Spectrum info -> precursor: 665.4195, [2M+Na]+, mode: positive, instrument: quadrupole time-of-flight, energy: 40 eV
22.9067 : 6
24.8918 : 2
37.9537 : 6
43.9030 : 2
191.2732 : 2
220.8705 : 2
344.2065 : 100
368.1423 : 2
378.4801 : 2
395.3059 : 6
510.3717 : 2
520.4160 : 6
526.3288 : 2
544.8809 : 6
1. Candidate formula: C16H27N5O2
2. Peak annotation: 344.2065 C16H27N5NaO2+
